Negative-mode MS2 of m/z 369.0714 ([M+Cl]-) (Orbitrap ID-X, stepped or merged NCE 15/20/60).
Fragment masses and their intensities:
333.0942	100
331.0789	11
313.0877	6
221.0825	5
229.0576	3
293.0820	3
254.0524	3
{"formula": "C19H12F2N4", "rdbe": "15", "smiles": "Fc1ccc(Nc2nc(-c3ccncc3)nc3ccccc23)cc1F"}
